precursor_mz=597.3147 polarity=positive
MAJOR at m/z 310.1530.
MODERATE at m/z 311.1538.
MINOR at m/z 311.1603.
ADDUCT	[2M+Na]+
FORMULA	C16H21N3O2
PRECURSOR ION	C32H42N6NaO4+
FRAGMENTS	310.1530 C16H21N3NaO2+
INSTRUMENT	Bruker timsTOF Pro 2
COLLISION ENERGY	40 eV
CCS	231.6
